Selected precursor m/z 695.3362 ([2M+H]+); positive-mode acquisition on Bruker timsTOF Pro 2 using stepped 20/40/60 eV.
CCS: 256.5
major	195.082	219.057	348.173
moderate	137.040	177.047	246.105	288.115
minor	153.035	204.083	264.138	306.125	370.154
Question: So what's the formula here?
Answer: C18H22FN3O3
Question: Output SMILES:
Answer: Cc1nc(C2CCCN2C(=O)c2ccc(F)c(COC(C)C)c2)no1
